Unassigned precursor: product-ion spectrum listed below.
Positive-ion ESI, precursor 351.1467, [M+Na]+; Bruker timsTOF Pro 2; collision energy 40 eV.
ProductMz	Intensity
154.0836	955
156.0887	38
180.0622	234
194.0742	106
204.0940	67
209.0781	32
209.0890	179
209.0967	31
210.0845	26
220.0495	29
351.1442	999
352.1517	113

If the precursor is [M+Na]+, then M = 351.1467 - 22.9892 = 328.1575 Da.
formula_candidates=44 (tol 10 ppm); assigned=C14H24N4O3S; error=+1.7 ppm; rdbe=5
With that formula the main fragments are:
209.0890 C8H14N2NaO3+, loss of C6H10N2S
180.0622 C7H11NNaO3+, loss of C7H13N3S
156.0887 C7H12N2O2+, loss of C7H12N2NaOS
154.0836 C6H13NNaO2+, loss of C8H11N3OS
Here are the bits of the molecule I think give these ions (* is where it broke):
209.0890 *CNC(=O)NCC1CCC(CO)O1
180.0622 *C(=O)NCC1CCC(CO)O1
154.0836 *NCC1CCC(CO)O1
Identification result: 3-[(5-tert-butyl-1,3,4-thiadiazol-2-yl)methyl]-1-{[(2R,5S)-5-(hydroxymethyl)oxolan-2-yl]methyl}urea (C14H24N4O3S) with SMILES CC(C)(C)c1nnc(CNC(=O)NCC2CCC(CO)O2)s1.
